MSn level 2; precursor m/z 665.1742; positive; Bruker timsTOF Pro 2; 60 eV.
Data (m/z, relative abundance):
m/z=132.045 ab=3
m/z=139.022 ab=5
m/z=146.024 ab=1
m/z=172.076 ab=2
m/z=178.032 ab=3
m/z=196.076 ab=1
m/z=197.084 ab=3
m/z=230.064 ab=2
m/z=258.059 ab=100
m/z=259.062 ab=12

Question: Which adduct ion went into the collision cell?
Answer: [2M+H]+
Question: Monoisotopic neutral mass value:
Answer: 332.0831
Question: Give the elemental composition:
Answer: C16H16N2O4S
Question: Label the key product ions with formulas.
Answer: 258.059 C14H12NO2S+, 139.022 C7H7OS+, 132.045 C8H6NO+
Question: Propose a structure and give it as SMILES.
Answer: Cc1cc(C(=O)Nc2cccc(C(=O)NCC(=O)O)c2)sc1C
